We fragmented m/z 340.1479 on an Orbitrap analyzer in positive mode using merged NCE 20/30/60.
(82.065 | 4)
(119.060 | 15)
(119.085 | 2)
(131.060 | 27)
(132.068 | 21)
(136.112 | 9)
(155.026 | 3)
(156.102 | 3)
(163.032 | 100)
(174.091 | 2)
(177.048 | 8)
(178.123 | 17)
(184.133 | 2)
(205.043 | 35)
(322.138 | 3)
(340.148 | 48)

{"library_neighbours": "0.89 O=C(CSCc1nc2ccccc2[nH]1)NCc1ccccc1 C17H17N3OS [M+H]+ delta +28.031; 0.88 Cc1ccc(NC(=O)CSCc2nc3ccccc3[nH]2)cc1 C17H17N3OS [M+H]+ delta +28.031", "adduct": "[M+H]+", "formula": "C19H21N3OS", "fragments": "205.043 C10H9N2OS+, 178.123 C11H16NO+, 177.048 C9H9N2S+, 163.032 C8H7N2S+, 136.112 C9H14N+, 132.068 C8H8N2+, 131.060 C8H7N2+, 119.060 C7H7N2+", "smiles": "Cc1cc(C)c(NC(=O)CSCc2nc3ccccc3[nH]2)c(C)c1"}
